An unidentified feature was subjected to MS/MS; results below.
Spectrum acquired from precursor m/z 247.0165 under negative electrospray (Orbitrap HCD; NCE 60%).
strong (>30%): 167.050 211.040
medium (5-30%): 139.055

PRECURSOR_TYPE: [M+Cl]-. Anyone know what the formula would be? C13H8O3. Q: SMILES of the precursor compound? O=c1oc2cc(O)ccc2c2ccccc12. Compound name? urolithin B.
